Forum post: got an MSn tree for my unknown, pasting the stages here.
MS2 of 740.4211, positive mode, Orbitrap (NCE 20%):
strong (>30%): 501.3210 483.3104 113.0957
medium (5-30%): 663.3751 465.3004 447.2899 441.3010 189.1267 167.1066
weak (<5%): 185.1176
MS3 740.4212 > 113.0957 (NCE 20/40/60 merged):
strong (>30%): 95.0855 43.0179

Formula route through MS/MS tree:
C38H62NO13+ -(C31H49NO12)-> C7H13O+
What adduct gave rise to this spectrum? [M+NH4]+
What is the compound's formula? C38H58O13
Molecule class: Steroids and steroid derivatives / Steroidal glycosides
Proper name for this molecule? Arvenin II
Predicted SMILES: CC(=O)OC(C)(C)CCC(=O)C(C)(O)C1C(O)CC2(C)C3CC=C4C(CC(OC5OC(CO)C(O)C(O)C5O)C(=O)C4(C)C)C3(C)C(=O)CC12C
Most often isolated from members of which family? Cucurbitaceae
